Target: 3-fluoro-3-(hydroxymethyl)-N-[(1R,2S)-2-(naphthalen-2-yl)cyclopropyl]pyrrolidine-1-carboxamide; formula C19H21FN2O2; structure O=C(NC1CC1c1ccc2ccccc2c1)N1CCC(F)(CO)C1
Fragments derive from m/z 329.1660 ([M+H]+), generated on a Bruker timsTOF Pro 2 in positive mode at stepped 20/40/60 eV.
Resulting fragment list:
mz,intensity,formula
73.046,87,C4H6F+
141.070,87,C11H9+
146.062,999,C6H9FNO2+
152.063,107,
163.088,94,C6H12FN2O2+
165.070,78,C13H9+
167.086,504,C13H11+
329.167,116,C19H22FN2O2+
